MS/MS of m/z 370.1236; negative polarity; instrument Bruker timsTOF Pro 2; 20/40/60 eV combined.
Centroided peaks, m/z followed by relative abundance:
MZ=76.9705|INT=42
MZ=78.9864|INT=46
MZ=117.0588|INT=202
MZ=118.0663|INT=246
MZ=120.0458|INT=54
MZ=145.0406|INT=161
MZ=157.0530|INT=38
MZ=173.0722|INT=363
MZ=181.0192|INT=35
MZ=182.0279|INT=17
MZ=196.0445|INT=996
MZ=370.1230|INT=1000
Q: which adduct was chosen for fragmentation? [M-H]-. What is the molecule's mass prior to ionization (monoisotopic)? 371.1304. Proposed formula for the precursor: C19H20N3O3S-. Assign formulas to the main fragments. 196.0445 C9H10NO2S-; 173.0722 C10H9N2O-; 118.0663 C8H8N-. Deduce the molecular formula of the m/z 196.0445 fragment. C9H10NO2S-. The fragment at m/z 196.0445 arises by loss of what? C10H10N2O. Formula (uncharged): C19H21N3O3S. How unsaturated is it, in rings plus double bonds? 11. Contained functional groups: aniline nitrogen; sulfonamide; benzene ring. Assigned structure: CC(Nc1ccc2oc(C3CC3)nc2c1)c1ccc(NS(C)(=O)=O)cc1. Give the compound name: N-(4-{1-[(2-cyclopropyl-1,3-benzoxazol-5-yl)amino]ethyl}phenyl)methanesulfonamide.
